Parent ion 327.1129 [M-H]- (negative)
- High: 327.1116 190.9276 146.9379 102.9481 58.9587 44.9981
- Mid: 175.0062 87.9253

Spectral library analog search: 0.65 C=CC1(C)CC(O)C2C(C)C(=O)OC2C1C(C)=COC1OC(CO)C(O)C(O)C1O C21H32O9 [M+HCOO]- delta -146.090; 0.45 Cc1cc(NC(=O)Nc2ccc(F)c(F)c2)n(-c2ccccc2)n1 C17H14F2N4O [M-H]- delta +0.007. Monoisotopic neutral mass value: 328.1203. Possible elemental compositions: C16H17ClN6 (-0.4 ppm), C8H21ClN8O2S (+1.5 ppm), C15H21ClF4O (-4.7 ppm); 29 CHNOPSFCl formulas within 5 ppm. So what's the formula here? C16H17ClN6. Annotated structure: C1CCCN1c1nc(Nc2cccc(Cl)c2)c2cnn(C)c2n1. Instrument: Orbitrap ID-X, MSn scans merged into one pseudo-MS2. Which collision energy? stepped or merged NCE 20/40/60.
